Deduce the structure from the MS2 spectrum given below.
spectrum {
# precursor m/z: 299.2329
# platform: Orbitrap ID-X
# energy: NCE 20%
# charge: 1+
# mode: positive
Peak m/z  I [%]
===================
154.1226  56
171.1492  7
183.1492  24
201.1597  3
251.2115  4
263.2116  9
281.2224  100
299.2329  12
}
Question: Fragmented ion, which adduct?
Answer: [M+H]+
Question: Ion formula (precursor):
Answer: C16H31N2O3+
Question: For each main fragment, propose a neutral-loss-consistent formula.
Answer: 281.2224 C16H29N2O2+; 263.2116 C16H27N2O+; 251.2115 C15H27N2O+; 183.1492 C10H19N2O+; 171.1492 C9H19N2O+; 154.1226 C9H16NO+
Question: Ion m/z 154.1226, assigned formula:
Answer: C9H16NO+
Question: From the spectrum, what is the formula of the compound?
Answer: C16H30N2O3
Question: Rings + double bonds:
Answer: 3
Question: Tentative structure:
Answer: CC1(C)CCCN(C(=O)NCCC2(O)CCOCC2)CC1
